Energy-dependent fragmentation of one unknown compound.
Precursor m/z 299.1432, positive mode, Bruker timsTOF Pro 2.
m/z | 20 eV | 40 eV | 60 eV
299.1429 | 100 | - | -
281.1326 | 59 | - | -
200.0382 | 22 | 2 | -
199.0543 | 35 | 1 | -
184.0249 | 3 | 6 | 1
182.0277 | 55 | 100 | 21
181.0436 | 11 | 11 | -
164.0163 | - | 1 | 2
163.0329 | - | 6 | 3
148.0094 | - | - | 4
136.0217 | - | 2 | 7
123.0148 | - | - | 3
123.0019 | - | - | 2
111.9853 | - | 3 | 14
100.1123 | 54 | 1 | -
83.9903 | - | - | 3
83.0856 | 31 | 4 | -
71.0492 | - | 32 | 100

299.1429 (C14H23N2O3S+) rules the low-energy spectrum, and 71.0492 (C4H7O+) rules the high-energy one.
- Determine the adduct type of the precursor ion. [M+H]+
- Empirical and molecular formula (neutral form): C14H22N2O3S
- Translate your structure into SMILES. CC(C)CC(CO)NC(=O)c1csc(C2CCCO2)n1
- State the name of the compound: N-(1-hydroxy-4-methylpentan-2-yl)-2-(oxolan-2-yl)-1,3-thiazole-4-carboxamide
